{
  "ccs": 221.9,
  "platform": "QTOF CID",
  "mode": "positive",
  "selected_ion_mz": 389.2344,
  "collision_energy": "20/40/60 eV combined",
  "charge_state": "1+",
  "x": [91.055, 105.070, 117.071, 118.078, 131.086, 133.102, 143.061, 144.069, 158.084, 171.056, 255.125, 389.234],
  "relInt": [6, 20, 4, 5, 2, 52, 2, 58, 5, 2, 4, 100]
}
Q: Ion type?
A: [M+H]+
Q: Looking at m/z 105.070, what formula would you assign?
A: C8H9+
Q: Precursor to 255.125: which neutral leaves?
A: C10H14
Q: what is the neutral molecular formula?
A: C24H28N4O
Q: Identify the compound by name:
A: 1-[4-(1H-imidazol-1-yl)benzoyl]-4-{[4-(propan-2-yl)phenyl]methyl}piperazine
Q: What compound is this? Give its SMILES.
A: CC(C)c1ccc(CN2CCN(C(=O)c3ccc(-n4ccnc4)cc3)CC2)cc1
